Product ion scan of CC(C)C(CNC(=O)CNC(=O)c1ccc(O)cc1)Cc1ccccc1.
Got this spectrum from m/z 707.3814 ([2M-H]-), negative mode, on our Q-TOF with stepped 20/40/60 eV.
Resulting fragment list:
353.187 100.0 = C21H25N2O3-
259.146 15.3 = C15H19N2O2-
93.035 9.1 = C6H5O-
Collision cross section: 263.3
